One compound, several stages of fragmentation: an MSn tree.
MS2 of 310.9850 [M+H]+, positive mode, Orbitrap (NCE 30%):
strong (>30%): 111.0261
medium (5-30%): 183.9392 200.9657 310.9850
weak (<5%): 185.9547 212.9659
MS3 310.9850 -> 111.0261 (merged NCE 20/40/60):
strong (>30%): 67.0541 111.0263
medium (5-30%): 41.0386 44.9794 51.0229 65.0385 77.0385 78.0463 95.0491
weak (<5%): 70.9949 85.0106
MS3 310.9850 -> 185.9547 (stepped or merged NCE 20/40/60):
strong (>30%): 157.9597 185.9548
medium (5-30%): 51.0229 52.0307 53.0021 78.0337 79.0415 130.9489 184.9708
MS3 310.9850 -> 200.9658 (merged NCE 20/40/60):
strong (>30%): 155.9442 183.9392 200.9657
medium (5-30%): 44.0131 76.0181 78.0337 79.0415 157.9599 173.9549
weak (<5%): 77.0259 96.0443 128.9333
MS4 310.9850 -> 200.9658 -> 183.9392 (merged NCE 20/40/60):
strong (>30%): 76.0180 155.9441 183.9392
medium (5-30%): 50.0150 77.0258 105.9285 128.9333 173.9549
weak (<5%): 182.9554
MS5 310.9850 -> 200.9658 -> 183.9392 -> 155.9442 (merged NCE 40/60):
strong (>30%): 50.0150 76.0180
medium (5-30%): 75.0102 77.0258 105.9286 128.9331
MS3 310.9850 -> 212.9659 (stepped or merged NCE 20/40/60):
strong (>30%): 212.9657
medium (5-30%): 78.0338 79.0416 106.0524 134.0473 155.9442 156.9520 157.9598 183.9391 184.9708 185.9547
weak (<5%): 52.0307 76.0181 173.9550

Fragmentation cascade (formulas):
C12H12BrN2OS+ -(C6H5BrN2O)-> C6H7S+
C12H12BrN2OS+ -(C6H7NS)-> C6H5BrNO+
C12H12BrN2OS+ -(C6H6S)-> C6H6BrN2O+ -(H3N)-> C6H3BrNO+ -(CO)-> C5H3BrN+
C12H12BrN2OS+ -(C5H6S)-> C7H6BrN2O+
{"formula": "C12H11BrN2OS", "smiles": "n1cc(Br)cc(C(=O)NCCc2cccs2)c1"}
